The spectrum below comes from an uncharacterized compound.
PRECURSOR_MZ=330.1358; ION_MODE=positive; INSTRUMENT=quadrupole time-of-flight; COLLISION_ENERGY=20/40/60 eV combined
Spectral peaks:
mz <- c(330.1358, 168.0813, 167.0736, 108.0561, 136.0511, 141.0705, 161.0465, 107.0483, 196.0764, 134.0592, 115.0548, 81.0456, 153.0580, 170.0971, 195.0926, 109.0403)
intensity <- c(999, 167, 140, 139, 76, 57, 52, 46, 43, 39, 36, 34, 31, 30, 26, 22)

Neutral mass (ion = [M+H]+): 330.1358 - 1.0073 = 329.1285 Da.
43 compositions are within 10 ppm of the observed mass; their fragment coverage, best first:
C16H16FN5O2 -0.8 ppm, 96%
C19H15N5O +2.6 ppm, 96%
C16H19N5OS -7.6 ppm, 96%
Rather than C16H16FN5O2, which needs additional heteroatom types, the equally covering C19H15N5O is selected (+2.6 ppm, RDBE 15).
Going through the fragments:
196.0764 C13H10NO+, loss of C6H6N4
170.0971 C12H12N+, loss of C7H4N4O
168.0813 C12H10N+, loss of C7H6N4O
167.0736 C12H9N+, loss of C7H7N4O
161.0465 C7H5N4O+, loss of C12H11N
153.0580 C11H7N+, loss of C8H9N4O
Bond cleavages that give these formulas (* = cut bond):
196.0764 *C(=O)c1cncc(-c2cccc(C)c2)c1
170.0971 *c1cncc(-c2cccc(C)c2)c1
168.0813 *c1cncc(-c2cccc(C)c2)c1
167.0736 *c1cncc(-c2cccc(C)c2)c1
The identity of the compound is Cc1cccc(-c2cncc(C(=O)Nc3ccc4nncn4c3)c2)c1, formula C19H15N5O.
